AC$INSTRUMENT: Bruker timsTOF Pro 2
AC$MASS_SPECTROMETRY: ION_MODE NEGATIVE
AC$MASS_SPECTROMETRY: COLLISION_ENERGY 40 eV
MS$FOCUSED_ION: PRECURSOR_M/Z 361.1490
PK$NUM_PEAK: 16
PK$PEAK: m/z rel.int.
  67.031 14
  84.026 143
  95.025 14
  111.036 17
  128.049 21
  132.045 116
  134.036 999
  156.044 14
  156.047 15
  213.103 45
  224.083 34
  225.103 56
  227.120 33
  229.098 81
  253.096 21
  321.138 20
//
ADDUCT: [M-H]-
FORMULA: C18H20F2N4O2
SMILES: Cc1ccc(C(=O)NCC2CC2)cc1NC(=O)c1ccnn1CC(F)F
